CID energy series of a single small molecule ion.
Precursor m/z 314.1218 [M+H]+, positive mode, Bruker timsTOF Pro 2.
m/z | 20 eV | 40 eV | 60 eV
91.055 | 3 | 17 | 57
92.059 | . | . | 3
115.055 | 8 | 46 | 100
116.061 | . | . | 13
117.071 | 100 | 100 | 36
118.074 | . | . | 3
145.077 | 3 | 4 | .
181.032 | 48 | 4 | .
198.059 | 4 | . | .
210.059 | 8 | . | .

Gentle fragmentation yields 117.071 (C9H9+) as the main ion, while stronger fragmentation makes 115.055 (C9H7+) the main ion.
Question: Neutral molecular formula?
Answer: C18H19NO2S
Question: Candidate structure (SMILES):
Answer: C1c2ccccc2C1CNS(=O)(=O)c1ccc2c(c1)CCC2
